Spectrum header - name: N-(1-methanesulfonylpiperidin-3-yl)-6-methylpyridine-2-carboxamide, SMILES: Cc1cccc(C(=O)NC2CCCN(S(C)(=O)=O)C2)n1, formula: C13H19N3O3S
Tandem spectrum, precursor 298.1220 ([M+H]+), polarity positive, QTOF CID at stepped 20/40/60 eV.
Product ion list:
65.0388 3
82.0653 3
83.0729 5
84.0809 43
92.0496 37
108.0116 8
119.0608 4
120.0448 4
162.0589 42
164.0554 3
298.1225 100
CCS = 164.7
